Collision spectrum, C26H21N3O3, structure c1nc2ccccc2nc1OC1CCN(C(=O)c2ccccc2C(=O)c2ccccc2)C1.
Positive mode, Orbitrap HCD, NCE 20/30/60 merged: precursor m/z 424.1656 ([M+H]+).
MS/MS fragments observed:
152.062	3
153.070	10
209.060	100
278.118	7
424.166	4
